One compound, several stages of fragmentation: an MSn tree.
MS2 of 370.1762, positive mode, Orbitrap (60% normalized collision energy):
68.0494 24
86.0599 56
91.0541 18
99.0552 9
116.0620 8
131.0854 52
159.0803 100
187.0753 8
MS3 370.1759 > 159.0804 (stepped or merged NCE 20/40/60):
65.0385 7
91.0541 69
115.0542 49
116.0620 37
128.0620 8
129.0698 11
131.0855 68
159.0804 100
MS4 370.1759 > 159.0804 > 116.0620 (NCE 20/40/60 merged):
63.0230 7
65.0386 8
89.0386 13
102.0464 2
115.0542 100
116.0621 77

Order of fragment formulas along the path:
C20H24N3O4+ -(C9H13N3O3)-> C11H11O+ -(C2H3O)-> C9H8+
1. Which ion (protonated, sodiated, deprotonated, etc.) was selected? [M+H]+
2. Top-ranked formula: C20H23N3O4
3. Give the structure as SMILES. C(C(=O)N1CC(O)CC1c1nnc(CC)o1)c1coc2cc(C)c(C)cc12
